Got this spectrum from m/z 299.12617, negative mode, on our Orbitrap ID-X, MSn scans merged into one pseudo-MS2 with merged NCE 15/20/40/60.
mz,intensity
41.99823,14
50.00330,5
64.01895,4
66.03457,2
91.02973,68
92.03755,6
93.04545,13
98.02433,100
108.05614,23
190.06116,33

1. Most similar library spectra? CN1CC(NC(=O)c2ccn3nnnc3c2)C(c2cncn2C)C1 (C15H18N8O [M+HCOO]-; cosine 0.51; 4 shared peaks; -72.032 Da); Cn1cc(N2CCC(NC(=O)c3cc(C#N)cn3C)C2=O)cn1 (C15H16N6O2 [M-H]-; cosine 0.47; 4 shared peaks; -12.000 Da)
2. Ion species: [M-H]-
3. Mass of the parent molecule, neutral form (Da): 300.1335
4. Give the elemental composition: C14H16N6O2
5. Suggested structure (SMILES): [nH]1cccc1C=NNC(=O)CCC(=O)NN=Cc1ccc[nH]1
